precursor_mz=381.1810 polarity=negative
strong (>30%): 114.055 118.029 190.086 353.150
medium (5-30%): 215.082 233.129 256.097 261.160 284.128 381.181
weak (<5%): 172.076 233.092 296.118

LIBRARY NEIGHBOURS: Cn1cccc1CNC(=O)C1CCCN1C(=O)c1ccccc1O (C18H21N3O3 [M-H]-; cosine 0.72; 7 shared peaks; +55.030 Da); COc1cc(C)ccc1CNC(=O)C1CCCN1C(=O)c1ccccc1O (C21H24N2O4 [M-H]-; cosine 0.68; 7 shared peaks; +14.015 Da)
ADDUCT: [M-H]-
CANDIDATE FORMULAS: C12H24F2N8O4 (-1.5 ppm), C12H28Cl2N10 (+1.9 ppm), C22H26N2O4 (-2.6 ppm); 36 CHNOPSFCl formulas within 5 ppm
FORMULA: C22H26N2O4
FRAGMENTS: 353.150 C20H21N2O4-, 190.086 C11H12NO2-, 118.029 C7H4NO-
SMILES: c1cc(CCNC(=O)C2CCCN2C(=O)c2ccccc2OCC)ccc1O
INSTRUMENT: Orbitrap ID-X
COLLISION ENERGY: 30% (normalized)
